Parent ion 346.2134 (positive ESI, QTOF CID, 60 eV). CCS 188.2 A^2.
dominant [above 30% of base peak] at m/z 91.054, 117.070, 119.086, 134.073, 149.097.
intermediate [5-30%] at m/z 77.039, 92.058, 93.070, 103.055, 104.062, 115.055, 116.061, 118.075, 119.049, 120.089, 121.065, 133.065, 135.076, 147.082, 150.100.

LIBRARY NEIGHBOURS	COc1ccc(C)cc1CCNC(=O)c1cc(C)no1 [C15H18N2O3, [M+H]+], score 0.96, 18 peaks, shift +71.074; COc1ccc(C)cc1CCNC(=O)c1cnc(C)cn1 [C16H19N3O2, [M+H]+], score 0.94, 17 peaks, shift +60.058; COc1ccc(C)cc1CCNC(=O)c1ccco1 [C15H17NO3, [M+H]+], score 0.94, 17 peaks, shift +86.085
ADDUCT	[M+H]+
FORMULA	C19H27N3O3
PRECURSOR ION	C19H28N3O3+
RDBE	8
SMILES	CCc1cc(OC)ccc1CN1CC(N2CC(C(=O)NC)CC2=O)C1
NAME	1-{1-[(2-ethyl-4-methoxyphenyl)methyl]azetidin-3-yl}-N-methyl-5-oxopyrrolidine-3-carboxamide
